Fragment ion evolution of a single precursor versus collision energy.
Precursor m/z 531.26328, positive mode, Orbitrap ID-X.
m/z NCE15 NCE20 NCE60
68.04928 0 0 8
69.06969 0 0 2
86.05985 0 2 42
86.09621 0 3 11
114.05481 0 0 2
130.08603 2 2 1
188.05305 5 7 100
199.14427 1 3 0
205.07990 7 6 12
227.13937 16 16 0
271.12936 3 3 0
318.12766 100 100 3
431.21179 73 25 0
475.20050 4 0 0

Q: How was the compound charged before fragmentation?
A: [M+H]+
Q: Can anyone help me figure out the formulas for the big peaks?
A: 431.21179 C22H31N4O3S+, 227.13937 C11H19N2O3+, 205.07990 C11H13N2S+, 188.05305 C11H10NS+, 86.09621 C5H12N+, 86.05985 C4H8NO+
Q: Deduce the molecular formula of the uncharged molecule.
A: C27H38N4O5S
Q: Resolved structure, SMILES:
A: Cc1ncsc1-c1ccc(CNC(=O)C2CC(O)CN2C(=O)C(NC(=O)OC(C)(C)C)C(C)(C)C)cc1
Q: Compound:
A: (S,R,S)-AHPC-Boc
